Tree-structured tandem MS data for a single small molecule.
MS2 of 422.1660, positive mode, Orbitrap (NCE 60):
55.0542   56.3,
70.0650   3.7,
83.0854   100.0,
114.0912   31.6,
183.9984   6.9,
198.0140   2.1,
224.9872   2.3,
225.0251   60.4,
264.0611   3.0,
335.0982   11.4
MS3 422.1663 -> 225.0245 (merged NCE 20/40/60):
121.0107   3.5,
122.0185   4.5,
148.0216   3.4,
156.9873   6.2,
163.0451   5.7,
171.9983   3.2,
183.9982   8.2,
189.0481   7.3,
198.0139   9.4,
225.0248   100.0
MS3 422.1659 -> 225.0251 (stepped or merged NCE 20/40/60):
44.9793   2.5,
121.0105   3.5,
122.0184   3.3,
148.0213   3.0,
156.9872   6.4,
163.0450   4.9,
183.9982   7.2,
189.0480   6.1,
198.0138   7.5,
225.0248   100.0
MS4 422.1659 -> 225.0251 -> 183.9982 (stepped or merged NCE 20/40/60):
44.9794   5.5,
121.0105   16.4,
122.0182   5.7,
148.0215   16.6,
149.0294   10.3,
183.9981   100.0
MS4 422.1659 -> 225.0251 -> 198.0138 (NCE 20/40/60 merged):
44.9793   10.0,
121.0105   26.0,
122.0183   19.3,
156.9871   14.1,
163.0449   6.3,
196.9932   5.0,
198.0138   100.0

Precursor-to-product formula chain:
C21H29ClN3O2S+ -(C11H19NO2)-> C10H10ClN2S+ -(C2H3N)-> C8H7ClNS+
C21H29ClN3O2S+ -(C11H19NO2)-> C10H10ClN2S+ -(CHN)-> C9H9ClNS+
Anyone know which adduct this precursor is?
[M+H]+
Candidate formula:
C21H28ClN3O2S
SMILES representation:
Cc1c(Cl)ccc2sc(N(CCN3CCOCC3)C(=O)C3CCCCC3)nc12
